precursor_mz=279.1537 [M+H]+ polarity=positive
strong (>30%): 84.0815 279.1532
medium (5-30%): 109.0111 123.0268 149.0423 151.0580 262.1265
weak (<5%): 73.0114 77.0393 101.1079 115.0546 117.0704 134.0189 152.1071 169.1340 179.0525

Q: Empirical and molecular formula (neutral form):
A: C15H22N2OS
Q: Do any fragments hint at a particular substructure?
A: 84.0815 = tetrahydropyridinium (piperidine type)
Q: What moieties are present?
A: amide; secondary amine; thioether; benzene ring; piperidine
Q: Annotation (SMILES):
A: CC(CSc1ccccc1)C(=O)NC1CCCNC1
Q: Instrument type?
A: Bruker timsTOF Pro 2
Q: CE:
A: 20/40/60 eV combined
